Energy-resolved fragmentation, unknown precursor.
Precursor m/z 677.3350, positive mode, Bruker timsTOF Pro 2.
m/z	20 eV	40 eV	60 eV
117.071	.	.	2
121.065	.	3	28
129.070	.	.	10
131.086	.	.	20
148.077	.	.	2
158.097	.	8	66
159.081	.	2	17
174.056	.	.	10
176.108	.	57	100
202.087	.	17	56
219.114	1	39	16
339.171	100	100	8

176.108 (C11H14NO+) becomes the base peak at high energy, while 339.171 (C20H23N2O3+) holds that role at low energy.
Note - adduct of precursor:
[2M+H]+
From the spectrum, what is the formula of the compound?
C20H22N2O3
Compound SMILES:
c1ccc(O)cc1C(C)NC(=O)N1CCC2(C1)OCc1ccccc12
Assigned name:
N-[(1S)-1-(3-hydroxyphenyl)ethyl]-3H-spiro[2-benzofuran-1,3'-pyrrolidine]-1'-carboxamide
